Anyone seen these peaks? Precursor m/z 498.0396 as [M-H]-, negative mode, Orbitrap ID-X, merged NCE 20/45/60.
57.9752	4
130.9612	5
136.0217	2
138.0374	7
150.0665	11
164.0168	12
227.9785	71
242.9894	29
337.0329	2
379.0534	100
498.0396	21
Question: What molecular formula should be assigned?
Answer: C18H21N5O4S4
Question: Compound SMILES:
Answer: CCSc1nnc(NC(=O)C2CCN(S(=O)(=O)c3ccc4c(c3)sc(=O)n4C)CC2)s1
